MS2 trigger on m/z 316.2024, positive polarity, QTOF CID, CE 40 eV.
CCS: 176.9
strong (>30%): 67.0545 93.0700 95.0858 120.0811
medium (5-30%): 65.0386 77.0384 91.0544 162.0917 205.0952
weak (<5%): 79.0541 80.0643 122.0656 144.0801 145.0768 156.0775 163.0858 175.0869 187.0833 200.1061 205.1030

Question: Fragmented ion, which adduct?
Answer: [M+H]+
Question: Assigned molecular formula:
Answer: C18H25N3O2
Question: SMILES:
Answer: C(Cc1ccc(NC(C)=O)cc1)NC(=O)NC(C1CC1)C1CC1
